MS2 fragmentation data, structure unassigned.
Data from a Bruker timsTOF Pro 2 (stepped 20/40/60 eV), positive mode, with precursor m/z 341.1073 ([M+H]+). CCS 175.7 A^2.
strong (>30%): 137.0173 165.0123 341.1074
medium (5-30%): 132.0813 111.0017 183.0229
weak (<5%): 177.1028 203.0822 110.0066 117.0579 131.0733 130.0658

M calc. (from [M+H]+): 341.1073 - 1.0073 = 340.1000 Da
formula_candidates=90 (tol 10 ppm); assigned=C17H16N4O2S; error=+1.8 ppm; rdbe=12
Explaining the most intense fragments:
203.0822 C11H11N2O2+, loss of C6H6N2S
177.1028 C10H13N2O+, loss of C7H4N2OS
165.0123 C7H5N2OS+, loss of C10H12N2O
137.0173 C6H5N2S+, loss of C11H12N2O2
132.0813 C9H10N+, loss of C8H7N3O2S
Q: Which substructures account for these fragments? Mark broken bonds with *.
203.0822 *C(=O)N1CCC(C(N)=O)c2ccccc21
177.1028 *N1CCC(C(N)=O)c2ccccc21
165.0123 *C(=O)Cc1cn2ccsc2n1
137.0173 *Cc1cn2ccsc2n1
This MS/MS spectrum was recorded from NC(=O)C1CCN(C(=O)Cc2cn3ccsc3n2)c2ccccc21, which has the formula C17H16N4O2S.
